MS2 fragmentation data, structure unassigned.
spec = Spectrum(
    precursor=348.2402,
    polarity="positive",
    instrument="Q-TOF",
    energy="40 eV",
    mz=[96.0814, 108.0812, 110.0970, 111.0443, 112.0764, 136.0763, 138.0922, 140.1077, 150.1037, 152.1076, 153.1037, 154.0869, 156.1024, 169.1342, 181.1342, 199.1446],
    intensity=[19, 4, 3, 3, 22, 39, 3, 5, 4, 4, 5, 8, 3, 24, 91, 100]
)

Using [M+H]+, the arithmetic 348.2402 - 1.0073 gives 347.2329 Da for M.
Candidates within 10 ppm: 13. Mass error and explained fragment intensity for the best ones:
C15H30FN5O3 -1.0 ppm, 100%
C18H29N5O2 +2.3 ppm, 100%
C16H34N3O3P -2.5 ppm, 89%
Coverage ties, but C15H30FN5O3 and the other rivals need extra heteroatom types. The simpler C18H29N5O2 is right (+2.3 ppm; RDBE 7).
What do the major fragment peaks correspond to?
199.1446 C10H19N2O2+, loss of C8H11N3
181.1342 C10H17N2O+, loss of C8H13N3O
169.1342 C9H17N2O+, loss of C9H13N3O
154.0869 C8H12NO2+, loss of C10H18N4
153.1037 C8H13N2O+, loss of C10H17N3O
140.1077 C8H14NO+, loss of C10H16N4O
136.0763 C8H10NO+, loss of C10H20N4O
112.0764 C6H10NO+, loss of C12H20N4O
96.0814 C6H10N+, loss of C12H20N4O2
Substructures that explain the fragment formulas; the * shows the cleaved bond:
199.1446 *CN1CCCC(O)(CC(=O)N(C)C)C1
181.1342 *CN1CCCC(*)(CC(=O)N(C)C)C1
169.1342 *N1CCCC(*)(CC(=O)N(C)C)C1
154.0869 *CN1CCCC(O)(CC(*)=O)C1
With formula C18H29N5O2, the structure that explains the spectrum is CN(C)C(=O)CC1(O)CCCN(Cc2nnc(C3CC3)n2C2CC2)C1.
